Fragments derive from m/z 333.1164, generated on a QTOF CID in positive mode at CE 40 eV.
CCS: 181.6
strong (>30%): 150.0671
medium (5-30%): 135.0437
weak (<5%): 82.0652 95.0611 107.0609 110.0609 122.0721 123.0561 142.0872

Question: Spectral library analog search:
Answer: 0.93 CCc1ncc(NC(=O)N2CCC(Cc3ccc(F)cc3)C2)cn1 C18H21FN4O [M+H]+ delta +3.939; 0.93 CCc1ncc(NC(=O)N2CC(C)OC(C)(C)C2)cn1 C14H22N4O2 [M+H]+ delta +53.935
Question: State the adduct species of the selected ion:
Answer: [M+H]+
Question: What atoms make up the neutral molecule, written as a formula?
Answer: C16H14F2N4O2
Question: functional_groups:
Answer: amide, benzene ring, pyrimidine, aryl fluoride
Question: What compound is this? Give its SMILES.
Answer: CCc1ncc(NC(=O)C(=O)N2CCc3c(F)cc(F)cc32)cn1
